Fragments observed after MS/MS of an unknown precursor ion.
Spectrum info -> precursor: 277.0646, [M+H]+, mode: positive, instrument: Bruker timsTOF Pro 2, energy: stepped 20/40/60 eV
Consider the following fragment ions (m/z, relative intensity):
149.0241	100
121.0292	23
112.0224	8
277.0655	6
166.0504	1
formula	C13H12N2O3S
name	N-[1-(1,3-thiazol-2-yl)ethyl]-1,3-dioxaindane-5-carboxamide
smiles	CC(NC(=O)c1ccc2c(c1)OCO2)c1nccs1
